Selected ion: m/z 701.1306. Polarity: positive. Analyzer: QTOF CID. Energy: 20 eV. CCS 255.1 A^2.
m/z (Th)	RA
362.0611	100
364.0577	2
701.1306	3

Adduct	[2M+Na]+
Formula	C14H17N3O3S2
